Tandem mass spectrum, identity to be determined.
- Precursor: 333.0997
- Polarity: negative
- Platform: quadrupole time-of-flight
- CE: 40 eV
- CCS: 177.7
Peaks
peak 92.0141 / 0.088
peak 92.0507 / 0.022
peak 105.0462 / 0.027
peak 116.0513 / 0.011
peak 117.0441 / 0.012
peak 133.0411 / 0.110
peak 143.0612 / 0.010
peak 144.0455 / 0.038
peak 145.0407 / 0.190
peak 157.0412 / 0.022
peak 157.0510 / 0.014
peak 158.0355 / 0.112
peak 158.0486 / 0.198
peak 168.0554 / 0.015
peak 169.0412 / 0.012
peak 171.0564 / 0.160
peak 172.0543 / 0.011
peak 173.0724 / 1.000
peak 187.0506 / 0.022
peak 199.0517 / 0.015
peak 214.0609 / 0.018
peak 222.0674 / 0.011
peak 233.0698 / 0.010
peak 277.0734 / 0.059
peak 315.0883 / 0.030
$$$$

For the [M-H]- case the neutral comes to 333.0997 + 1.0073 = 334.1070 Da.
81 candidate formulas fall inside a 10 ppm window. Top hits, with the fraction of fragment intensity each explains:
C9H16FN8O3P +0.8 ppm, 100%
C11H14N10OS -0.9 ppm, 99%
C18H14N4O3 +1.2 ppm, 100%
C13H15ClN8O +3.7 ppm, 99%
C12H15N8O2P +4.2 ppm, 99%
Result: C18H14N4O3 (+1.2 ppm, RDBE 14). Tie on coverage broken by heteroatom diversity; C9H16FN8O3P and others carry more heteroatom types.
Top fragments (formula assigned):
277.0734 C15H9N4O2-, loss of C3H4O
173.0724 C10H9N2O-, loss of C8H4N2O2
171.0564 C10H7N2O-, loss of C8H6N2O2
158.0486 C9H6N2O-, loss of C9H7N2O2
158.0355 C8H4N3O-, loss of C10H9NO2
145.0407 C8H5N2O-, loss of C10H8N2O2
133.0411 C7H5N2O-, loss of C11H8N2O2
Fragment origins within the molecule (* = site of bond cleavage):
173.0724 *Nc1ccccc1C(=O)NCC#C
171.0564 *Nc1ccccc1C(=O)NCC#C
145.0407 *CNC(=O)c1ccccc1N*
133.0411 *c1cc(-c2ccco2)[nH]n1
Everything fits 5-(furan-2-yl)-N-{2-[(prop-2-yn-1-yl)carbamoyl]phenyl}-1H-pyrazole-3-carboxamide, C18H14N4O3, SMILES o1cccc1-c1cc(C(=O)Nc2ccccc2C(=O)NCC#C)n[nH]1.
